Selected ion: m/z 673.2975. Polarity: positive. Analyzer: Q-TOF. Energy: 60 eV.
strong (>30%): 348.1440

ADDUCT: [2M+Na]+
FORMULA: C17H19N5O2
PRECURSOR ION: C34H38N10NaO4+
FRAGMENTS: 348.1440 C17H19N5NaO2+
